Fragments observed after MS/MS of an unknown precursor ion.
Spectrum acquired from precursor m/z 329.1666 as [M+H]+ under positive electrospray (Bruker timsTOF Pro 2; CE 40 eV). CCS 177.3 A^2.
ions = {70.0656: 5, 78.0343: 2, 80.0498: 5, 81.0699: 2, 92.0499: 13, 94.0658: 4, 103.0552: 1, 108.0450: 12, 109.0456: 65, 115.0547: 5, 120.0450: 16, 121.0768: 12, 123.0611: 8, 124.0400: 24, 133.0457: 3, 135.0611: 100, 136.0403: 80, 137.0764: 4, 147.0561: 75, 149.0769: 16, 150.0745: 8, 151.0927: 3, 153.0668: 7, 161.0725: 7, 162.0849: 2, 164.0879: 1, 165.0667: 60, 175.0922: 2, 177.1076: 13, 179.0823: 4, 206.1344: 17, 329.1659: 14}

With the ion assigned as [M+H]+, the free molecule has mass 329.1666 - 1.0073 = 328.1593.
formula_candidates=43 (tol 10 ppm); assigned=C19H21FN2O2; error=+1.9 ppm; rdbe=10
My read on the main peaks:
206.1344 C13H17FN+, loss of C6H5NO2
177.1076 C12H14F+, loss of C7H8N2O2
165.0667 C8H9N2O2+, loss of C11H13F
149.0769 C10H10F+, loss of C9H12N2O2
136.0403 C7H6NO2+, loss of C12H16FN
135.0611 C9H8F+, loss of C10H14N2O2
124.0400 C6H6NO2+, loss of C13H16FN
109.0456 C7H6F+, loss of C12H16N2O2; fluorobenzyl
92.0499 C6H6N+, loss of C13H16FNO2
Bond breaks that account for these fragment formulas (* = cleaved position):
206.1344 *CN1CCC(c2cccc(F)c2)C1(C)C
177.1076 *CCC(c1cccc(F)c1)C(*)(C)C
165.0667 *CN(*)Cc1ncccc1C(=O)O
149.0769 *C(c1cccc(F)c1)C(*)(C)C
Taken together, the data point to CC1(C)C(c2cccc(F)c2)CCN1Cc1ncccc1C(=O)O (C19H21FN2O2).
